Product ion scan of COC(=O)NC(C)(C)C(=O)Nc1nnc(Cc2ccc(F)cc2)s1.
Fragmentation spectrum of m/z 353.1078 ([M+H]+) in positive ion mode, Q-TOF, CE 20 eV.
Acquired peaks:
s 30-100%: 116.071 210.050. m 5-30%: 144.066 212.047 250.081 268.055 353.108. w 0-5%: 278.076.
Collision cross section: 182.6
